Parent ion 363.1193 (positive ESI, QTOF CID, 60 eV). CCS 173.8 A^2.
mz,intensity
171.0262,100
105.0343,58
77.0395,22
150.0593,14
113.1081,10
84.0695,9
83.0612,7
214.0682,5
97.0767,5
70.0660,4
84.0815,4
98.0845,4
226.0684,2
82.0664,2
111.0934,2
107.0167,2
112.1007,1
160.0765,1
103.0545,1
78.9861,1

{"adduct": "[M+H]+", "formula": "C15H20F2N2O4S", "smiles": "CS(=O)(=O)CCN1CCN(Cc2cccc3c2OC(F)(F)O3)CC1"}
